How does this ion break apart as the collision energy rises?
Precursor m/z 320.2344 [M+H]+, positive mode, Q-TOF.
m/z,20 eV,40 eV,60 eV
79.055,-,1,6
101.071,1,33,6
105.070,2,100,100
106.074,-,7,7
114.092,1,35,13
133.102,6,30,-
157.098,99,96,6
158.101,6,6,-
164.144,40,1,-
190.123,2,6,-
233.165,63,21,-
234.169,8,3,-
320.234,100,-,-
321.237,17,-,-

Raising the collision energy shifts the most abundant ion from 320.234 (C18H30N3O2+) to 105.070 (C8H9+).
1. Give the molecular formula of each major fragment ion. 233.165 C14H21N2O+, 164.144 C11H18N+, 157.098 C7H13N2O2+, 133.102 C10H13+, 114.092 C6H12NO+, 105.070 C8H9+, 101.071 C4H9N2O+
2. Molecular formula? C18H29N3O2
3. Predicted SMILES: C(C)(Cc1ccc(C)cc1)N(C)C(=O)NCCN1CCOCC1
4. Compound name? 3-methyl-3-[1-(4-methylphenyl)propan-2-yl]-1-[2-(morpholin-4-yl)ethyl]urea
